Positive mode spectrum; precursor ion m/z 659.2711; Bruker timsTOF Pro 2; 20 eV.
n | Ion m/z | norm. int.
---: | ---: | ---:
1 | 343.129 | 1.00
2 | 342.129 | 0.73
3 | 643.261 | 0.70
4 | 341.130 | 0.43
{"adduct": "[2M+Na]+", "formula": "C17H22N2O2S", "precursor_ion": "C34H44N4NaO4S2+"}
